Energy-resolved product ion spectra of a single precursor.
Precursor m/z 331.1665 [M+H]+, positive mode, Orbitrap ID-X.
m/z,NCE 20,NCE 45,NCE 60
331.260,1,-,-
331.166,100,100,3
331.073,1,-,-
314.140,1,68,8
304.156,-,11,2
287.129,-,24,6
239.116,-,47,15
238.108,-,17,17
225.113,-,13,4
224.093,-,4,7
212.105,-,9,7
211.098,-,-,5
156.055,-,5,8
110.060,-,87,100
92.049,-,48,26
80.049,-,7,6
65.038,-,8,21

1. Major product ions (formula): 314.140 C19H16N5+; 239.116 C13H13N5+; 238.108 C13H12N5+; 225.113 C13H13N4+; 92.049 C6H6N+
2. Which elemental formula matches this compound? C19H18N6
3. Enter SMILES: Cc1ccc(-n2ncc3c(NCc4ccccn4)ncnc32)cc1C
